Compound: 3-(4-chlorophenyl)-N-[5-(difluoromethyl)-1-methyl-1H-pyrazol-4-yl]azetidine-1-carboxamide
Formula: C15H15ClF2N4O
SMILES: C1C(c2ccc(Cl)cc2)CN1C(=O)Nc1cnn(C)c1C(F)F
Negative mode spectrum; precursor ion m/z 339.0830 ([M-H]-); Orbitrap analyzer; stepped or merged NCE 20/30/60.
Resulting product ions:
1) 41.9981/24
2) 79.0300/5
3) 81.0453/7
4) 133.0281/5
5) 145.0156/7
6) 146.0233/10
7) 149.0463/4
8) 160.0390/10
9) 161.0463/19
10) 201.0225/8
11) 201.0586/100
12) 244.0640/6
13) 271.0750/53
14) 299.0697/4
15) 339.0823/79
